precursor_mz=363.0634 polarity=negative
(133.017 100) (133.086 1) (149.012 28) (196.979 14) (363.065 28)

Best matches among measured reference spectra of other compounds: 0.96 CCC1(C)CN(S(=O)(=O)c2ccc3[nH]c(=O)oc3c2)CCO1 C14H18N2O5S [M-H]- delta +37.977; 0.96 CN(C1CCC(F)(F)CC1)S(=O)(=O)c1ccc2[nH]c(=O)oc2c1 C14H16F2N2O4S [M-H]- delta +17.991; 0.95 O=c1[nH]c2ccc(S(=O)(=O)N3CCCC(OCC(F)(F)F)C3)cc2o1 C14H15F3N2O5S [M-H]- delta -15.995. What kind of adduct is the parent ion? [M-H]-. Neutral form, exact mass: 364.0705. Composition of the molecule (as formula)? C14H15F3N2O4S. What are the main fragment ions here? 196.979 C7H3NO4S-; 133.017 C7H3NO2-. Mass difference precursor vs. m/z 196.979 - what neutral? C7H11F3N. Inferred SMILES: CC1C(C(F)(F)F)CCCN1S(=O)(=O)c1ccc2[nH]c(=O)oc2c1. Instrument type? Bruker timsTOF Pro 2. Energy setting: 40 eV. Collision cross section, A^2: 174.4.
